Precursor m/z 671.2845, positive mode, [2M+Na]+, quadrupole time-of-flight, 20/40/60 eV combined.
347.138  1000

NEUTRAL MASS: 324.1474
FORMULA: C19H20N2O3
PRECURSOR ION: C38H40N4NaO6+
